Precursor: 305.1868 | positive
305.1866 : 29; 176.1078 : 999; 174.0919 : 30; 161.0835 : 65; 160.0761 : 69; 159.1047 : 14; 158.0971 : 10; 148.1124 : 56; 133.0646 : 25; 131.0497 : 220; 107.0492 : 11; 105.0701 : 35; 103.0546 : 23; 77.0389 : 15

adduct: [M+H]+
neutral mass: 304.1787
formula: C17H24N2O3
fragments: 176.1078 C11H14NO+; 161.0835 C10H11NO+; 160.0761 C10H10NO+; 148.1124 C10H14N+; 131.0497 C9H7O+
smiles: O1CC(C(=O)N2CCCC(O)C2)(N(C)C)Cc2ccccc21
instrument: Bruker timsTOF Pro 2
collision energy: 20/40/60 eV combined
ccs: 168.6
